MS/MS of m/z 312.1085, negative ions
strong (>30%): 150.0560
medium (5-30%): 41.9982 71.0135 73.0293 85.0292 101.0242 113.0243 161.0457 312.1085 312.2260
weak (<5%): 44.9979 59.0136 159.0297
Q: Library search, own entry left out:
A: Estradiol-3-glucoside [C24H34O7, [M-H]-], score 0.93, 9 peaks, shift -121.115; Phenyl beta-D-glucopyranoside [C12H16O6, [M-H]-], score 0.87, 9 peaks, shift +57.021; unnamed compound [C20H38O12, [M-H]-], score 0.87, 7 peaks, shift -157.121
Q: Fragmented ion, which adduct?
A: [M-H]-
Q: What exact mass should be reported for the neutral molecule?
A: 313.1162
Q: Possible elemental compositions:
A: C14H19NO7 (-1.2 ppm), C10H24ClN5S2 (-1.2 ppm), C9H16N9O2P (-2.2 ppm), C15H20FNO3S (+3.1 ppm), C15H23NO2S2 (-4.0 ppm); 20 CHNOPSFCl formulas within 5 ppm
Q: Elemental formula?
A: C14H19NO7
Q: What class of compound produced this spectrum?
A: Fatty acyl glycosides
Q: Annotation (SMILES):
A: NC(=O)C(OC1OC(CO)C(O)C(O)C1O)c1ccccc1
Q: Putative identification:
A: (2R)-2-phenyl-2-[(2S,3R,4S,5S,6R)-3,4,5-trihydroxy-6-(hydroxymethyl)oxan-2-yl]oxyacetamide
Q: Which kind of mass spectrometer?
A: Orbitrap ID-X
Q: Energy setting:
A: NCE 20%
